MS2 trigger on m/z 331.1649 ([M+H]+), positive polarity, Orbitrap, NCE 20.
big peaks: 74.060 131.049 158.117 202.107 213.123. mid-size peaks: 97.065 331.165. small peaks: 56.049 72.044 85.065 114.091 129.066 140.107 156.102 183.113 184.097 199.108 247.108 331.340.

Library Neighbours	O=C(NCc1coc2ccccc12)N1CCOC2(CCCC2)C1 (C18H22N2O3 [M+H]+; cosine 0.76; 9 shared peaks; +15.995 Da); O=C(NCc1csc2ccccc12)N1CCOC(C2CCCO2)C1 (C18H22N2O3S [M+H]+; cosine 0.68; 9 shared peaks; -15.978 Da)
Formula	C18H22N2O4
Smiles	c12ccccc1c(CNC(=O)N1CCOC3(CCCOC3)C1)co2
